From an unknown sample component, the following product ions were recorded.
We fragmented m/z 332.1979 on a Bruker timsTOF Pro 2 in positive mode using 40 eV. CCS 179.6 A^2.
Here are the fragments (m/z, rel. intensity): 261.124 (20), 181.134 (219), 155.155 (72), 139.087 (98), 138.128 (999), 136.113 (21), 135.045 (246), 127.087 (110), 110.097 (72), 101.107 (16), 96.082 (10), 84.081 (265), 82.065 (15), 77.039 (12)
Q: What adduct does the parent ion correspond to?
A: [M+H]+
Q: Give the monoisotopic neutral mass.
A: 331.1896
Q: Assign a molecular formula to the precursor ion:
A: C18H26N3O3+
Q: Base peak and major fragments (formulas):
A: 181.134 C10H17N2O+; 138.128 C9H16N+; 135.045 C8H7O2+; 127.087 C6H11N2O+; 84.081 C5H10N+
Q: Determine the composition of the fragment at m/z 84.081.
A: C5H10N+
Q: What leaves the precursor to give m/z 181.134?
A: C8H9NO2
Q: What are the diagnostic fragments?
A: 84.081 = tetrahydropyridinium (piperidine type)
Q: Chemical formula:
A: C18H25N3O3
Q: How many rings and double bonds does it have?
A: 8
Q: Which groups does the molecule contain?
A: tertiary amine, urea, benzene ring, piperidine
Q: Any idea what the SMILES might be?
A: C1CN(CC2CC2)CCC1NC(=O)NCc1cccc2c1OCO2
Q: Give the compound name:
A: 3-[(1,3-dioxaindan-4-yl)methyl]-1-[1-(cyclopropylmethyl)piperidin-4-yl]urea
